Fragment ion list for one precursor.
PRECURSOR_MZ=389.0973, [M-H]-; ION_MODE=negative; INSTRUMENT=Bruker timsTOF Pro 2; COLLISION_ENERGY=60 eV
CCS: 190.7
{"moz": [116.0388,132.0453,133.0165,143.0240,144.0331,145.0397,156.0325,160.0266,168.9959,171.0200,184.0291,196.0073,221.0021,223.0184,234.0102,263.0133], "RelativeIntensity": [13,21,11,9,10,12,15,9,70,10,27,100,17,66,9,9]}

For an [M-H]- ion, the uncharged species has mass 389.0973 + 1.0073 = 390.1046 Da.
Mass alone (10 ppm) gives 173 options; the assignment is C19H19FN2O4S, error -1.0 ppm, RDBE 11.
Observed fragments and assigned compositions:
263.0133 C11H7N2O4S-, loss of C8H11F
234.0102 C10H6N2O3S-, loss of C9H12FO
223.0184 C9H7N2O3S-, loss of C10H11FO
221.0021 C9H5N2O3S-, loss of C10H13FO
168.9959 C7H5O3S-, loss of C12H13FN2O
116.0388 C4H5FN2O-, loss of C15H13O3S
Assign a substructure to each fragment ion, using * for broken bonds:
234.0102 *c1nc(Cc2ccc(S(C)(=O)=O)c(*)c2)no1
Identified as 5-(1-fluoro-2-phenylethyl)-3-[(4-methanesulfonyl-3-methoxyphenyl)methyl]-1,2,4-oxadiazole (C19H19FN2O4S); SMILES: COc1cc(Cc2noc(C(F)Cc3ccccc3)n2)ccc1S(C)(=O)=O
